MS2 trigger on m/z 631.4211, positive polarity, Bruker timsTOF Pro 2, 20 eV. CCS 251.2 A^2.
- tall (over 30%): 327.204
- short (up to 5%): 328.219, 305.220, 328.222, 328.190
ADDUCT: [2M+Na]+
NEUTRAL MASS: 304.2151
FORMULA: C18H28N2O2
RDBE: 6
